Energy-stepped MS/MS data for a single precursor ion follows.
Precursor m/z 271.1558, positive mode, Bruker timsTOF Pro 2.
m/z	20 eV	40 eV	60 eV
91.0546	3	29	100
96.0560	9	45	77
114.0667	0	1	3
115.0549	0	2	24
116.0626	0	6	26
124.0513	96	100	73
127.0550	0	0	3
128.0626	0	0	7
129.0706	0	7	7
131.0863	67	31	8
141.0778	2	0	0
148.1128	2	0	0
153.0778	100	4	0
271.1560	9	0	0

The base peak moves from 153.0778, C6H9N4O+, at the lowest energy to 91.0546, C7H7+, at the highest.
- What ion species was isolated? [M+H]+
- Formula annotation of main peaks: 153.0778 C6H9N4O+, 131.0863 C10H11+, 124.0513 C5H6N3O+, 116.0626 C9H8+, 115.0549 C9H7+, 96.0560 C4H6N3+, 91.0546 C7H7+
- Deduce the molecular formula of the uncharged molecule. C15H18N4O
- Structure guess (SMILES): Cc1n[nH]c(CC(=O)N2CC(C)C2c2ccccc2)n1
